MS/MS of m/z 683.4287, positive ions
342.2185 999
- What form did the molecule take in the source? [2M+H]+
- Exact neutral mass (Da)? 341.2103
- Formula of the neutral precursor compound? C20H27N3O2
- Formula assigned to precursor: C40H55N6O4+
- Top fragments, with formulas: 342.2185 C20H28N3O2+
- Which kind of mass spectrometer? Bruker timsTOF Pro 2
- Energy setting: 20 eV
- CCS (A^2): 261.2
